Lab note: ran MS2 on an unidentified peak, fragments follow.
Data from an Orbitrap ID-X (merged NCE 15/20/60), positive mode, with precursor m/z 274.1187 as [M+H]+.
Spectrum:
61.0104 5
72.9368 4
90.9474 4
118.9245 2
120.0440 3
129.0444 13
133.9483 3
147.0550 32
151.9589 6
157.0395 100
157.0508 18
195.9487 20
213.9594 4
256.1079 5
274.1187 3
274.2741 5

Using [M+H]+, the arithmetic 274.1187 - 1.0073 gives 273.1114 Da for M.
Formula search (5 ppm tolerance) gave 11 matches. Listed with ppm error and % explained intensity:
C14H15N3O3 +0.3 ppm, 70%
C6H17ClFN7O2 -0.8 ppm, 49%
C7H21ClN5O2P -2.6 ppm, 17%
C8H16N7O2P +4.1 ppm, 62%
Consensus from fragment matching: C14H15N3O3 (+0.3 ppm error, RDBE 9).
Peak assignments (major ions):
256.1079 C14H14N3O2+, loss of water (H2O)
157.0395 C9H5N2O+, loss of C5H11NO2
129.0444 C8H5N2+, loss of C6H11NO3
Putative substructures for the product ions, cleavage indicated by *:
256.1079 *C(=O)CCCCNC(=O)c1ccc2nccnc2c1
157.0395 *C(=O)c1ccc2nccnc2c1
129.0444 *c1ccc2nccnc2c1
This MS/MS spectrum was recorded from O=C(O)CCCCNC(=O)c1ccc2nccnc2c1, which has the formula C14H15N3O3.
